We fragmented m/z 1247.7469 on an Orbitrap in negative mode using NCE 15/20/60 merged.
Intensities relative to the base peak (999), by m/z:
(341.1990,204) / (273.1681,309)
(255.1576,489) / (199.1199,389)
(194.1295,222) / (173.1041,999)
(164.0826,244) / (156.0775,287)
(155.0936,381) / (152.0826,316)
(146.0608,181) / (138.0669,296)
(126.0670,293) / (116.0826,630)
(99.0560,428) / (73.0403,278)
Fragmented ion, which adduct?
[M+HCOO]-
What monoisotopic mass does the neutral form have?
1202.7499
Identify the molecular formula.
C56H98N16O13
Superclass/class:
Organic Polymers > Polypeptides
Substructure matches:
amide, lactam, alcohol, primary amine, benzene ring
Compound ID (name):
Aerosporin
What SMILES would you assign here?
CCC(C)CCCCC(=O)NC(CCN)C(=O)NC(C(=O)NC(CCN)C(=O)NC1CCNC(=O)C(C(C)O)NC(=O)C(CCN)NC(=O)C(CCN)NC(=O)C(CC(C)C)NC(=O)C(Cc2ccccc2)NC(=O)C(CCN)NC1=O)C(C)O
Which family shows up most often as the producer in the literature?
Paenibacillaceae
